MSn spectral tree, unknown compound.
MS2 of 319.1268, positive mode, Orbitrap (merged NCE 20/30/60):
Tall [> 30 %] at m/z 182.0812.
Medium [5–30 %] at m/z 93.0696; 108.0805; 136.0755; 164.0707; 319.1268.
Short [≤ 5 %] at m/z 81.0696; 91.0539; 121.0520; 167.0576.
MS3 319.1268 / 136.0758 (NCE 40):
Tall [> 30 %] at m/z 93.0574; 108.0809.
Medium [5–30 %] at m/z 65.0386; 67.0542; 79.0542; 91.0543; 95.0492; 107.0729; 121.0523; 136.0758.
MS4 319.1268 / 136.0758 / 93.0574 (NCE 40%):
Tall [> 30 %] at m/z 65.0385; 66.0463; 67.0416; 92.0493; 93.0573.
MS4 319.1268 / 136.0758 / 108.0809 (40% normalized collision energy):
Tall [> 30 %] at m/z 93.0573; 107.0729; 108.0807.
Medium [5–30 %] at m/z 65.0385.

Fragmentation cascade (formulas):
C14H18F3N2O3+, minus C6H8F3NO2 gives C8H10NO+, minus C2H3O gives C6H7N+
C14H18F3N2O3+, minus C6H8F3NO2 gives C8H10NO+, minus CO gives C7H10N+
1. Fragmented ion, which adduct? [M+H]+
2. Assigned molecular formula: C14H17F3N2O3
3. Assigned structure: CC(C)c1ccc(C(=O)N2CCOC(C(F)(F)F)C2)c(=O)[nH]1
